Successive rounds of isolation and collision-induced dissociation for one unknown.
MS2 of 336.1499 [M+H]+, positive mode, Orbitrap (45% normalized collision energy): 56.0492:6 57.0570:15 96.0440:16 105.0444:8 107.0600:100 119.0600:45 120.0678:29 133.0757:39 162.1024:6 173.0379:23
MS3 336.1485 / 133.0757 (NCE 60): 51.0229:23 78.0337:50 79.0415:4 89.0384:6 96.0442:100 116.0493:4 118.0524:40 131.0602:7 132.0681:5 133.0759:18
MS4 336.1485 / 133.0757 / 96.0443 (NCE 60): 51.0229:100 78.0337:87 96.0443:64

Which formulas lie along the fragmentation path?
C15H22N5O2S+, minus C7H13N3O2S gives C8H9N2+
{"formula": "C15H21N5O2S", "smiles": "Cc1nn(C)c(C)c1S(=O)(=O)N(C)C1CN(c2ccccn2)C1"}
